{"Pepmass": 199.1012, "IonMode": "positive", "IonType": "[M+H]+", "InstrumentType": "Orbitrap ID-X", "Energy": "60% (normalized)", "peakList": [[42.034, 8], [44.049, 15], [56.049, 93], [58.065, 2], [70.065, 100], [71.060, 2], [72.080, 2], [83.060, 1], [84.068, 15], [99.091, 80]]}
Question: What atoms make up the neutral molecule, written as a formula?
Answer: C8H14N4S
Question: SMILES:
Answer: C1CNCCN1Cc1nnc(C)s1
Question: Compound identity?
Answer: 1-[(5-METHYL-1,3,4-THIADIAZOL-2-YL)METHYL]PIPERAZINE
